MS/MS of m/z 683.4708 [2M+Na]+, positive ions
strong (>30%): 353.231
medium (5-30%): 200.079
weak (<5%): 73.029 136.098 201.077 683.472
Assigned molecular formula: C19H30N4O. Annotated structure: c12nc(CNC(=O)N(CC3CC3)C3CCCCC3)cn1CCCC2. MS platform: Bruker timsTOF Pro 2. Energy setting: stepped 20/40/60 eV. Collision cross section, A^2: 264.9.
